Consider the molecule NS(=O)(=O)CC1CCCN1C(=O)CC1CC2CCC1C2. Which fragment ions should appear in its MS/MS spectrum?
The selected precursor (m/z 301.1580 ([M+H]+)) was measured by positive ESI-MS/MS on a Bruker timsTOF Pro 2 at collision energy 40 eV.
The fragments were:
220.170:0.11
165.070:0.85
148.043:1.00
137.097:0.04
109.102:1.00
95.086:0.30
84.082:0.32
81.071:0.06
70.066:0.38
67.055:0.29
